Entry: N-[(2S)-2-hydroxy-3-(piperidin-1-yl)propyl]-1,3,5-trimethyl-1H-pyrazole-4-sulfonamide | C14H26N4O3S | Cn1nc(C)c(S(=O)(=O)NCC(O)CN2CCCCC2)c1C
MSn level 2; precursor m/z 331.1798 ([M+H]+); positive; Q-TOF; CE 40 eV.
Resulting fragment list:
98.097:58[C6H12N+] 112.113:26[C7H14N+] 113.110:6 124.113:21[C8H14N+] 125.071:8 142.123:7[C8H16NO+] 173.038:100[C6H9N2O2S+] 221.096:13[C8H17N2O3S+]
